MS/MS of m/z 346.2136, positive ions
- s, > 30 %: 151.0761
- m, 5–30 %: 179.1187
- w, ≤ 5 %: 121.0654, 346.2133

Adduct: [M+H]+
Neutral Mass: 345.2052
Candidate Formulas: C12H27N9OS (+1.1 ppm), C9H28FN9O2S (-2.2 ppm), C19H27N3O3 (+3.1 ppm), C12H24FN9O2 (+7.6 ppm), C24H27NO (-8.5 ppm); 26 CHNOPSFCl formulas within 10 ppm
Formula: C19H27N3O3
Fragments: 179.1187 C10H15N2O+, 151.0761 C9H11O2+
Rdbe: 8
Smiles: COc1ccc(CNC(c2nccn2C)C2CCOCC2)c(OC)c1
Instrument: Bruker timsTOF Pro 2
Collision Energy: 20 eV
Ccs: 182.4
